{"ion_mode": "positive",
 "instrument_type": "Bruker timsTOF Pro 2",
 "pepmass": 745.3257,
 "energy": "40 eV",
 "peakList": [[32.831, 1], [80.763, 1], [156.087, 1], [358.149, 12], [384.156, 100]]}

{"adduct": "[2M+Na]+", "formula": "C18H24ClN5O", "name": "1-(2-aminoethyl)-N-{[1-(4-chlorophenyl)cyclohexyl]methyl}-1H-1,2,3-triazole-4-carboxamide", "smiles": "NCCn1cc(C(=O)NCC2(c3ccc(Cl)cc3)CCCCC2)nn1"}
